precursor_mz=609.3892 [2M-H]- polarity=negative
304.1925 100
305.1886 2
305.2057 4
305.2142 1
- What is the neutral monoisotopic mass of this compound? 305.1991
- Proposed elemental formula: C18H27NO3
- Precursor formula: C36H53N2O6-
- What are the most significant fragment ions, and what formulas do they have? 304.1925 C18H26NO3-
- Instrument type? Bruker timsTOF Pro 2
- Which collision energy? 20 eV
- CCS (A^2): 252.4
